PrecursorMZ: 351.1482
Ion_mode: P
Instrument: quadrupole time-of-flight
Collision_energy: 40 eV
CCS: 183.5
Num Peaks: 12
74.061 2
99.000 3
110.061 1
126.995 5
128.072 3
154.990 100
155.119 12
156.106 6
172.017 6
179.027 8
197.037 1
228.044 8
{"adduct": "[M+H]+", "formula": "C18H23ClN2O3", "groups": "amide, benzene ring, aryl chloride", "name": "N-{1-[5-chloro-2-(propan-2-yloxy)benzoyl]azetidin-3-yl}cyclobutanecarboxamide", "smiles": "CC(C)Oc1ccc(Cl)cc1C(=O)N1CC(NC(=O)C2CCC2)C1"}
